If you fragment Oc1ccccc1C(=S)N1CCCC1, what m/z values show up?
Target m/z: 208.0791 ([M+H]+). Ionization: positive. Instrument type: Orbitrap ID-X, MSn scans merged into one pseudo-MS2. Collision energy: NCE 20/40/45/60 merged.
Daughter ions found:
(44.979,3) CHS+
(51.023,3) C4H3+
(55.054,6) C4H7+
(65.039,45) C5H5+
(68.979,7) C3HS+
(71.990,32) C2H2NS+
(72.081,6) C4H10N+
(95.049,3) C6H7O+
(109.011,35) C6H5S+
(114.037,25) C5H8NS+
(137.006,100) C7H5OS+
(208.079,51) C11H14NOS+
